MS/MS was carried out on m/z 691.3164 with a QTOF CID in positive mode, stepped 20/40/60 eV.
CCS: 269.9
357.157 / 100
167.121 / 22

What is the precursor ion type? [2M+Na]+. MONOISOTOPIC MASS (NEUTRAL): 334.1641. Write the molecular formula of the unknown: C16H22N4O4. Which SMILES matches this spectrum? Cc1occc1-c1cc(NC(=O)NCCN2CCOC(C)C2)no1. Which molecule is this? 3-[5-(2-methylfuran-3-yl)-1,2-oxazol-3-yl]-1-[2-(2-methylmorpholin-4-yl)ethyl]urea.
